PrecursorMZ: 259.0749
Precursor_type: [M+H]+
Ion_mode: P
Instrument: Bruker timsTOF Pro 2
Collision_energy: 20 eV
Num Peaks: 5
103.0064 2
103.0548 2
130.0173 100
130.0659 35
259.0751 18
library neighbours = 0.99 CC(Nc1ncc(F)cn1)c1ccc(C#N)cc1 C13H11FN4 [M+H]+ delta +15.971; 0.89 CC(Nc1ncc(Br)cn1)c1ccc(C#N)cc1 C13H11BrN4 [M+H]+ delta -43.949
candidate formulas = C13H11ClN4 (+1.5 ppm), C12H16Cl2N2 (-5.5 ppm), C12H15ClO4 (+6.7 ppm), C14H6N6 (+8.6 ppm); 35 CHNOPSFCl formulas within 10 ppm
formula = C13H11ClN4
fragments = 130.0659 C9H8N+; 130.0173 C4H5ClN3+
smiles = CC(Nc1ncc(Cl)cn1)c1ccc(C#N)cc1
